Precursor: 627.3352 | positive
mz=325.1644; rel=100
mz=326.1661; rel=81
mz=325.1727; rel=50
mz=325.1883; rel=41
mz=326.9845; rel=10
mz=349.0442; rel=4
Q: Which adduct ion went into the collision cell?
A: [2M+Na]+
Q: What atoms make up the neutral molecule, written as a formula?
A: C16H22N4O2
Q: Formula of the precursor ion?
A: C32H44N8NaO4+
Q: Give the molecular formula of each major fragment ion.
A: 325.1644 C16H22N4NaO2+
Q: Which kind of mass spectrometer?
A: Bruker timsTOF Pro 2
Q: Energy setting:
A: 40 eV
Q: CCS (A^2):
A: 240.9
